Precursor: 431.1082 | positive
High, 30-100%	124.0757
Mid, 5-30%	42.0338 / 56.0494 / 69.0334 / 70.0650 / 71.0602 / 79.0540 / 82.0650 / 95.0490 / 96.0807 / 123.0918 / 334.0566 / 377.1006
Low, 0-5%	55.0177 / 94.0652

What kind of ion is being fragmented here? [M+H]+
Based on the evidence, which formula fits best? C21H17ClF2N4O2
Exercise: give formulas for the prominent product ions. 124.0757 C7H10NO+; 82.0650 C5H8N+; 70.0650 C4H8N+
SMILES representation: C=CC(=O)N1CCN(c2ncnc3c(F)c(-c4c(O)cccc4F)c(Cl)cc23)CC1
MS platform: Orbitrap ID-X
Energy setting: 45% (normalized)
